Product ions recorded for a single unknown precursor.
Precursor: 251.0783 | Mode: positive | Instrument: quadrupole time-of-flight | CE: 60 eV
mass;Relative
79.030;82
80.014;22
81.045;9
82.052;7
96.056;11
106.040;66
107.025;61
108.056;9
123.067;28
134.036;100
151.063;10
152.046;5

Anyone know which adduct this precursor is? [M+H]+. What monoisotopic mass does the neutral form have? 250.0702. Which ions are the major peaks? 151.063 C6H7N4O+, 134.036 C6H4N3O+, 123.067 C5H7N4+, 106.040 C5H4N3+, 80.014 C4H2NO+. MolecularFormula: C10H10N4O4. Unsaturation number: 8. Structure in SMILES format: O=C(O)CCC(=O)Nc1ccc2[nH]c(=O)[nH]c2n1.
